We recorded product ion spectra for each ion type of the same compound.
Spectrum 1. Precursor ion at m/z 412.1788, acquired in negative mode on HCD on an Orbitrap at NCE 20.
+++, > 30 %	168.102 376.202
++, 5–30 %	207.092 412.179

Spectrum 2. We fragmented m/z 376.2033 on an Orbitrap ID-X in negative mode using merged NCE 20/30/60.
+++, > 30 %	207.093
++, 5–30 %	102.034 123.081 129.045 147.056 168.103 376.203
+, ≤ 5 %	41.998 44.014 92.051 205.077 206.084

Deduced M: 377.2094 from 412.1788 as [M+Cl]-; 377.2106 from 376.2033 as [M-H]-.
- What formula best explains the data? C23H27N3O2
- Write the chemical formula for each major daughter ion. from the [M+Cl]- precursor, 376.202 C23H26N3O2-; 207.092 C14H11N2-; 168.102 C9H14NO2-
- Annotated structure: c1cccc(C(C(=O)NC2CCCCCC2CO)n2cnc3ccccc32)c1
